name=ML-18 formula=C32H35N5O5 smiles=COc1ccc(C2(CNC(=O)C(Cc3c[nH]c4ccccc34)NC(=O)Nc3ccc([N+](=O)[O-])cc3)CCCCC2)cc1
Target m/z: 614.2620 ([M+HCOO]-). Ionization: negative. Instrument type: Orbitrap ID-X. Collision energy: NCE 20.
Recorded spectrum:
568.2521 = 0.022
430.2117 = 1.000 <C26H28N3O3->
301.1547 = 0.070 <C17H21N2O3->
137.0350 = 0.109 <C6H5N2O2->
